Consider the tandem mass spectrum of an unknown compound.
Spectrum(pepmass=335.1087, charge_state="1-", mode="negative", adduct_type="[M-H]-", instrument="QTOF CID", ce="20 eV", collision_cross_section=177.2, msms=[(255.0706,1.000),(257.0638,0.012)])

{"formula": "C16H18ClFN4O", "smiles": "O=C(Nc1ccc(F)c(Cl)c1)C1CCN(Cc2c[nH]cn2)CC1"}
